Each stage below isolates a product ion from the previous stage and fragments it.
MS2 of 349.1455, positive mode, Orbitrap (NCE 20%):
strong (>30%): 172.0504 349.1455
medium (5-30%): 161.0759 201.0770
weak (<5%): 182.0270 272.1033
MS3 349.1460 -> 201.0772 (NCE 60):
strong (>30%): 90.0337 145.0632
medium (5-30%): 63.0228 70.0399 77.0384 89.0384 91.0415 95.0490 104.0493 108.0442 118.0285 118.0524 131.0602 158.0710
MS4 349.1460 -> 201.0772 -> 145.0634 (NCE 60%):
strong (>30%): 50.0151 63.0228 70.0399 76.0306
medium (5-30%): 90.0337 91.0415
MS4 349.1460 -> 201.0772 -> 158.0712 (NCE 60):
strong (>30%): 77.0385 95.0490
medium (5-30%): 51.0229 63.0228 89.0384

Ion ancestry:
C20H18FN4O+ -(C10H9F)-> C10H9N4O+ -(C2H2NO)-> C8H7N3+
C20H18FN4O+ -(C10H9F)-> C10H9N4O+ -(CHNO)-> C9H8N3+
1. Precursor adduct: [M+H]+
2. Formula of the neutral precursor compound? C20H17FN4O
3. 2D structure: O=C(c1ccc(-n2cncn2)cc1)N1CC=C(c2ccc(F)cc2)CC1
